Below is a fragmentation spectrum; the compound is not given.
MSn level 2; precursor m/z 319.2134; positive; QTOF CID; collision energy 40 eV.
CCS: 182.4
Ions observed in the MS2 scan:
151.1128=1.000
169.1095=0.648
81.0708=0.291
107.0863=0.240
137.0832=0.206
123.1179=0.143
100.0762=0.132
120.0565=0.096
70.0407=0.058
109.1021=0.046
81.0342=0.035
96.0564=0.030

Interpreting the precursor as [M+H]+ gives M = 319.2134 - 1.0073, i.e. 318.2061 Da.
13 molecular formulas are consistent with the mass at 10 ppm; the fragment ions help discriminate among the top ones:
C17H26N4O2 +1.7 ppm, 100%
C14H27FN4O3 -1.9 ppm, 90%
C15H31N2O3P -3.5 ppm, 65%
C10H23FN10O +6.6 ppm, 97%
C14H30N4O2S -8.9 ppm, 90%
We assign C17H26N4O2, which fits the MS/MS peaks best (+1.7 ppm; RDBE = 7).
Breaking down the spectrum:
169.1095 C7H13N4O+, loss of C10H14O
151.1128 C10H15O+, loss of C7H12N4O
137.0832 C6H9N4+, loss of C11H18O2
123.1179 C9H15+, loss of C8H12N4O2
120.0565 C6H6N3+, loss of C11H21NO2
107.0863 C8H11+, loss of C9H16N4O2
100.0762 C5H10NO+, loss of C12H17N3O
81.0708 C6H9+, loss of C11H18N4O2
70.0407 C2H4N3+, loss of C15H23NO2
Substructure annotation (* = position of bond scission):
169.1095 *N1CC(OC)CC1c1ncn[nH]1
151.1128 *C(=O)C=C1CCC(C)(C)CC1
137.0832 *C1CC(c2ncn[nH]2)N(*)C1
123.1179 *C=C1CCC(C)(C)CC1
Formula C17H26N4O2 - structure COC1CC(c2ncn[nH]2)N(C(=O)C=C2CCC(C)(C)CC2)C1.
